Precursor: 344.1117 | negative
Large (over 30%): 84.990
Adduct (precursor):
[M-H]-
Which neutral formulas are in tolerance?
C16H18F3NO4 (+0.5 ppm), C11H21F2N3O5S (+5.7 ppm), C14H16ClN9 (-7.9 ppm), C11H25ClN3O5P (-8.9 ppm); 69 CHNOPSFCl formulas within 10 ppm
Which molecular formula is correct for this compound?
C16H18F3NO4
Note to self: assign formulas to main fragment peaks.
84.990 CF3O-
Which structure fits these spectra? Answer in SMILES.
CCN(CCC(=O)O)C(=O)C1CC1c1ccccc1OC(F)(F)F
Compound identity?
3-(N-ethyl-1-{2-[2-(trifluoromethoxy)phenyl]cyclopropyl}formamido)propanoic acid
MS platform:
Bruker timsTOF Pro 2
Energy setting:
60 eV
CCS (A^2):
186.5
